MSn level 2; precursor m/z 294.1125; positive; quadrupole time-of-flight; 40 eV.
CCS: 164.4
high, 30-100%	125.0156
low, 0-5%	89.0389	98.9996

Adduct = [M+H]+
Neutral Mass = 293.1043
Formula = C13H16ClN5O
Fragments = 125.0156 C7H6Cl+; 89.0389 C7H5+
Name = 4-{1-[(3-chlorophenyl)methyl]-1H-1,2,3,4-tetrazol-5-yl}-1,4-oxazepane
Smiles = Clc1cccc(Cn2nnnc2N2CCCOCC2)c1
